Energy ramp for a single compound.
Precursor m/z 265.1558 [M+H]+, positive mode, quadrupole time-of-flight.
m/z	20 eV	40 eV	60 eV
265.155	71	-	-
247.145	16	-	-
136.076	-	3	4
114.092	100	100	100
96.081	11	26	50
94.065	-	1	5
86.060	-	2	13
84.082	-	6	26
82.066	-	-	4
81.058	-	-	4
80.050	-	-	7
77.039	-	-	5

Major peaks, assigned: 247.145 C14H19N2O2+; 114.092 C6H12NO+; 96.081 C6H10N+; 86.060 C4H8NO+; 84.082 C5H10N+. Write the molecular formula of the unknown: C14H20N2O3. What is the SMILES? COc1cccc(NC(=O)CN2CCCC(O)C2)c1.
